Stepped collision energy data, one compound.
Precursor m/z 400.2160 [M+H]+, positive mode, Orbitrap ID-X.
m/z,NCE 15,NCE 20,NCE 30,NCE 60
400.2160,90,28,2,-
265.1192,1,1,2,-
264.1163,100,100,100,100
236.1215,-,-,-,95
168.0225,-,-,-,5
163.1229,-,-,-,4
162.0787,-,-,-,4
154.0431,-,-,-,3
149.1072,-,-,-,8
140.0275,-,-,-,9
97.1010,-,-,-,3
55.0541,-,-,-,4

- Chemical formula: C21H29N5OS
- Can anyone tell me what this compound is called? N-[4-(DIMETHYLAMINO)PHENYL]-2-{[6-(2-ETHYLPIPERIDIN-1-YL)PYRIMIDIN-4-YL]SULFANYL}ACETAMIDE
- What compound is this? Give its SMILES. CCC1CCCCN1c1cc(SCC(=O)Nc2ccc(N(C)C)cc2)ncn1
